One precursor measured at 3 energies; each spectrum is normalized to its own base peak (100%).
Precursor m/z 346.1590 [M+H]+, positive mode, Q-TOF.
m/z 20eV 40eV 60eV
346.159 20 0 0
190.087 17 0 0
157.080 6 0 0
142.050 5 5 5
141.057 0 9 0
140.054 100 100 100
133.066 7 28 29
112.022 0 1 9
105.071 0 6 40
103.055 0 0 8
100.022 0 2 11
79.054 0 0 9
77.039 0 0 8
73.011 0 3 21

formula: C18H23N3O2S
smiles: Cc1cc(C)cc(C(=O)NCC(=O)NC(C)(C)c2nc(C)cs2)c1
